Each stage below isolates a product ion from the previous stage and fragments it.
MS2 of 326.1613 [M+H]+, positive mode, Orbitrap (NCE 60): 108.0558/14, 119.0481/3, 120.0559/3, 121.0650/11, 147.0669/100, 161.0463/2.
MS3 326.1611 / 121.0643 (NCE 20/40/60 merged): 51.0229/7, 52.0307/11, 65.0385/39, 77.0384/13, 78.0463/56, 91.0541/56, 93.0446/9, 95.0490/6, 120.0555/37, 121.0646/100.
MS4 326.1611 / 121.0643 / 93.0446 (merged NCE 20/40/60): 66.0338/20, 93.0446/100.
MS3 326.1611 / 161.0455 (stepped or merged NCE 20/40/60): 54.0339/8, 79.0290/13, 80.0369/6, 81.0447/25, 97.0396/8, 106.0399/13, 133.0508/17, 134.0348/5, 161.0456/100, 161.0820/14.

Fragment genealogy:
C17H20N5O2+, minus C9H11N5O gives C8H9O+
FORMULA: C17H19N5O2
NAME: 3-({IMIDAZO[1,2-A]PYRAZIN-3-YL}AMINO)-N-[(3-METHOXYPHENYL)METHYL]PROPANAMIDE
SMILES: COc1cccc(CNC(=O)CCNc2cnc3cnccn23)c1
